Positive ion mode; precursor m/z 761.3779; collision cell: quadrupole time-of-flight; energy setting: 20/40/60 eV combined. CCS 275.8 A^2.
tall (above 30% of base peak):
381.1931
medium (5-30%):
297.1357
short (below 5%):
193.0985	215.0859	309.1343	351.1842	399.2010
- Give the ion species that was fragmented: [2M+H]+
- What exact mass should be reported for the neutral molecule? 380.1848
- Empirical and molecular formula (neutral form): C21H24N4O3
- Precursor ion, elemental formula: C42H49N8O6+
- Which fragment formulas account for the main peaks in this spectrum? 381.1931 C21H25N4O3+; 297.1357 C16H17N4O2+
- Identify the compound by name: 5-methyl-N-[2-methyl-5-(4-methyl-1,3-oxazol-2-yl)phenyl]-1-(oxan-4-yl)-1H-pyrazole-4-carboxamide
- Structure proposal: o1cc(C)nc1-c1ccc(C)c(NC(=O)c2cnn(C3CCOCC3)c2C)c1
